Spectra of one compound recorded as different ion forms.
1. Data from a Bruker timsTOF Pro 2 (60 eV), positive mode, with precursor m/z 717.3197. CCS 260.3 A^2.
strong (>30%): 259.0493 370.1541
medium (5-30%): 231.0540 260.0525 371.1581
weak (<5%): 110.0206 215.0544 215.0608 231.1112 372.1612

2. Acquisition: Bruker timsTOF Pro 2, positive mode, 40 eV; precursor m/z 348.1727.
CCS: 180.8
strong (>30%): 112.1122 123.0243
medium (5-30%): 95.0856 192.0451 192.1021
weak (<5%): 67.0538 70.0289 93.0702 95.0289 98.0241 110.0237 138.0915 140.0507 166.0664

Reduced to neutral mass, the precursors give 347.1652 from 717.3197 as [2M+Na]+; 347.1654 from 348.1727 as [M+H]+.
formula: C18H22FN3O3
fragments: from the [2M+Na]+ precursor, 370.1541 C18H22FN3NaO3+, 259.0493 C11H9FN2NaO3+, 231.0540 C10H9FN2NaO2+
smiles: C12(CCCN(C(=O)C(CC(N)=O)NC(=O)c3ccccc3F)C1)CC2
name: 4-{5-azaspiro[2.5]octan-5-yl}-3-[(2-fluorophenyl)formamido]-4-oxobutanamide
